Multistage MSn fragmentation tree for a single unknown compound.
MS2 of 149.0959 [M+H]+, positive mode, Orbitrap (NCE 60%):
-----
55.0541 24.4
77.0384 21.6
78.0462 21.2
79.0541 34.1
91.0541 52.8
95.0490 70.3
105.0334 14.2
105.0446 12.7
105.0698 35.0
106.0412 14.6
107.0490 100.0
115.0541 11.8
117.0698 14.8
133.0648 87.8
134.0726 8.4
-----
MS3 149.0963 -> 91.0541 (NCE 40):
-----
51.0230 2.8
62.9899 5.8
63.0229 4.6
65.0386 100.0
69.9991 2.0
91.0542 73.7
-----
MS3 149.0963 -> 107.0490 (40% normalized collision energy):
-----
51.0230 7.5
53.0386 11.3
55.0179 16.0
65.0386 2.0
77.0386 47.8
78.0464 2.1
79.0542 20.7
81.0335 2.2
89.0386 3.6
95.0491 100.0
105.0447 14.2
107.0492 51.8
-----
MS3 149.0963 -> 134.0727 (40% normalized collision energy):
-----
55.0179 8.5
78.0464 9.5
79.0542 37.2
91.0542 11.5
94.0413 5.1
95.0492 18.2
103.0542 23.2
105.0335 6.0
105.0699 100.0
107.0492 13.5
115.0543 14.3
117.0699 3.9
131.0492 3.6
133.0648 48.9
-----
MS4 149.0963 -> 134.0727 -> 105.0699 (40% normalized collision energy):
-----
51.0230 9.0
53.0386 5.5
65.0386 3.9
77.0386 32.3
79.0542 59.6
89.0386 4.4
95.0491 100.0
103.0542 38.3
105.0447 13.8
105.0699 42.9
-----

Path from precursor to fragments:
C10H13O+ -(C3H6O)-> C7H7+
C10H13O+ -(C3H6)-> C7H7O+
C10H13O+ -(CH3)-> C9H10O+ -(CHO)-> C8H9+
1. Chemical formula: C10H12O
2. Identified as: Nezukone
3. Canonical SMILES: CC(C)c1cccc(=O)cc1
4. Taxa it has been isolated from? Etlingera elatior, Alpinia zerumbet
